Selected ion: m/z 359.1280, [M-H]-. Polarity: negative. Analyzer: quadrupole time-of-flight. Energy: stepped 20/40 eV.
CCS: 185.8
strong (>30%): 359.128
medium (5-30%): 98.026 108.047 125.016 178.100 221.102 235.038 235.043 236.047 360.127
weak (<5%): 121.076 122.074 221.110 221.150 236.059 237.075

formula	C18H21ClN4O2
groups	amide; lactam; benzene ring; pyrazole; aryl chloride
smiles	CN1C(=O)CC(C(=O)NCCc2cccc(Cl)c2)C1c1cnn(C)c1
name	N-[2-(3-chlorophenyl)ethyl]-1-methyl-2-(1-methyl-1H-pyrazol-4-yl)-5-oxopyrrolidine-3-carboxamide
